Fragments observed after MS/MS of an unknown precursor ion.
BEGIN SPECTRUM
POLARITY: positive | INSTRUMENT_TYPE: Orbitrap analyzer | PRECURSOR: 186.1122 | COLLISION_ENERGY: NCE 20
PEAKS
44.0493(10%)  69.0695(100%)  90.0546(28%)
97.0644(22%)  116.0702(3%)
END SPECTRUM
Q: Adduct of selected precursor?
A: [M+H]+
Q: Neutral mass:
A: 185.1052
Q: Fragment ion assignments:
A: 97.0644 C6H9O+, 90.0546 C3H8NO2+, 69.0695 C5H9+, 44.0493 C2H6N+
Q: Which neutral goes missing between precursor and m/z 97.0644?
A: C3H7NO2
Q: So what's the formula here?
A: C9H15NO3
Q: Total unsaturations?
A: 3
Q: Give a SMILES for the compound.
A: CC(NC(=O)C1CCCC1)C(=O)O
